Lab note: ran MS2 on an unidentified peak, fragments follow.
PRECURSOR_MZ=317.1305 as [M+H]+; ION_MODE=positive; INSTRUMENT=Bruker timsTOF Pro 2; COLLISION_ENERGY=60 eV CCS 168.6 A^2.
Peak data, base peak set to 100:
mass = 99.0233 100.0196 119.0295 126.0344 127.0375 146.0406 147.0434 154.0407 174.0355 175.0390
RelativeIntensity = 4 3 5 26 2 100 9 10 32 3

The [M+H]+ assignment implies a neutral mass of 317.1305 - 1.0073 = 316.1232 Da.
Filtering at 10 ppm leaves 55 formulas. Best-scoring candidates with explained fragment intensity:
C8H19F2N6O3P +2.5 ppm, 90%
C17H17FN2O3 +2.9 ppm, 100%
C17H20N2O2S -4.2 ppm, 95%
C8H22FN6O2PS -4.5 ppm, 90%
The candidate C17H17FN2O3 wins on explained fragment intensity; error +2.9 ppm, RDBE 10.
So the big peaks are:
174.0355 C10H5FNO+, loss of C7H13NO2
146.0406 C9H5FN+, loss of C8H13NO3
126.0344 C9H4N+, loss of C8H14FNO3
Cleaved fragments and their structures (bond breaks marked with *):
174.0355 *C(=O)c1cc(F)cc2cccnc12
146.0406 *c1cc(F)cc2cccnc12
126.0344 *c1cc(*)c2ncccc2c1
The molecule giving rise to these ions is COC(=O)C1CCCCN1C(=O)c1cc(F)cc2cccnc12 (C17H17FN2O3).
